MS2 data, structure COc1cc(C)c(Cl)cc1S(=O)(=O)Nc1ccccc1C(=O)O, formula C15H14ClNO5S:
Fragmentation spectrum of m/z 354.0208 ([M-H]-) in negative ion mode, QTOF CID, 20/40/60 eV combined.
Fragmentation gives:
91.0433 = 13 = C6H5N-; 92.0511 = 18 = C6H6N-; 155.9984 = 2; 178.0656 = 2;
194.0602 = 4; 195.0687 = 6; 204.0352 = 3; 214.0432 = 15;
230.0384 = 24; 231.0453 = 15; 278.0053 = 10 = C13H9ClNO2S-; 293.9995 = 4 = C13H9ClNO3S-;
310.0313 = 40 = C14H13ClNO3S-; 354.0211 = 100 = C15H13ClNO5S-
CCS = 173.4
